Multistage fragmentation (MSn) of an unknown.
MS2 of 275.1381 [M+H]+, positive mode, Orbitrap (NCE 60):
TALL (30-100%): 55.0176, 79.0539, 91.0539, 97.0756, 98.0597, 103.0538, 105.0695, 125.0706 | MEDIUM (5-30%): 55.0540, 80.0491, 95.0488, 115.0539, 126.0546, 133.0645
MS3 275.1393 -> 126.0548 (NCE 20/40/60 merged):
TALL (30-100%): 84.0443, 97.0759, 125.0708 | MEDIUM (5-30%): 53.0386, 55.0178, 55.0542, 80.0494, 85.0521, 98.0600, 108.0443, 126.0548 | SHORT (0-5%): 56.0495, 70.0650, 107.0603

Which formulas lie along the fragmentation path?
C15H19N2O3+ -(C9H11NO)-> C6H8NO2+
1. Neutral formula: C15H18N2O3
2. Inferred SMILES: O=C(CC1CCNC1=O)NC1(c2ccccc2)COC1
